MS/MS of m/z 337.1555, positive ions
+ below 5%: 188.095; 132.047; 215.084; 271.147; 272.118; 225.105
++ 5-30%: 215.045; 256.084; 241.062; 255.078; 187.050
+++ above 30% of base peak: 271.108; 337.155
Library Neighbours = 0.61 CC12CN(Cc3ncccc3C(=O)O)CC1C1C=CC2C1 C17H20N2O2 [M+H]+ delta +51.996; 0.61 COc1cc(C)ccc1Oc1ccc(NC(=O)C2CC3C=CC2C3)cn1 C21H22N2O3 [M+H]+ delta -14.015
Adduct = [M+H-H2O]+
Formula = C20H22N2O4
Fragments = 271.108 C15H15N2O3+; 256.084 C14H12N2O3+; 215.045 C11H7N2O3+
Smiles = CC(C)(C)c1nc2cc(NC(=O)C3C4C=CC(C4)C3C(=O)O)ccc2o1
Instrument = Bruker timsTOF Pro 2
Collision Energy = stepped 20/40/60 eV
Ccs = 259.4
